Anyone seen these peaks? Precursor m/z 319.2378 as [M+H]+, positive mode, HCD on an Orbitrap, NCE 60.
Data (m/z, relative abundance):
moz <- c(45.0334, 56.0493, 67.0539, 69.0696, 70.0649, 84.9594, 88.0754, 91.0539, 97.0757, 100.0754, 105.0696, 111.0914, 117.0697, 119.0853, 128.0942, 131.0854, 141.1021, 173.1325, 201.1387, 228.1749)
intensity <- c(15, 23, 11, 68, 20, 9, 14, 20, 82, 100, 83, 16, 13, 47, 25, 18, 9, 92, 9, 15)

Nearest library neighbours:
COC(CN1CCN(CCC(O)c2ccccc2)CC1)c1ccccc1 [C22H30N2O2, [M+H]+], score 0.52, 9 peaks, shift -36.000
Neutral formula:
C19H30N2O2
Proposed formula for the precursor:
C19H31N2O2+
Interpreted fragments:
173.1325 C13H17+; 105.0696 C8H9+; 100.0754 C5H10NO+
Enter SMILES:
OCCN1CCN(CC(O)c2ccc(C3CCCC3)cc2)CC1
